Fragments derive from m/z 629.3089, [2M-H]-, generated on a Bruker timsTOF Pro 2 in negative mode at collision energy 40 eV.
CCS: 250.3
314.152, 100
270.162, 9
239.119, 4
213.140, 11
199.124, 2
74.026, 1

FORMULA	C17H21N3O3
RDBE	9
GROUPS	carboxylic acid; amide; benzene ring; imidazole
SMILES	C1(c2nc3ccccc3n2CC(=O)NCC(=O)O)CCCCC1
